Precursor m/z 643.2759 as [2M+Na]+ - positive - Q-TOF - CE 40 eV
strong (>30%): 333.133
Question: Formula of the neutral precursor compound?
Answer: C17H18N4O2
Question: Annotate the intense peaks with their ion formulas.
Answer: 333.133 C17H18N4NaO2+
